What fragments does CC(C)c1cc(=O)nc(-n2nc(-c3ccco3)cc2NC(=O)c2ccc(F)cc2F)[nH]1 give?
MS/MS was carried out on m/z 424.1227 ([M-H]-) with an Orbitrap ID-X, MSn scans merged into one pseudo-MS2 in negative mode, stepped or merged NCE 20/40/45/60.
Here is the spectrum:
41.998	810	CNO-
90.035	42
93.014	42	C6H2F-
135.056	81	C7H7N2O-
146.036	154	C7H4N3O-
153.067	999
174.031	594	C8H4N3O2-
201.034	48
212.052	115
213.047	43
239.050	46
240.058	94	C13H7FN3O-
267.069	96
268.053	955	C14H7FN3O2-
288.059	125	C14H8F2N3O2-
424.123	459	C21H16F2N5O3-
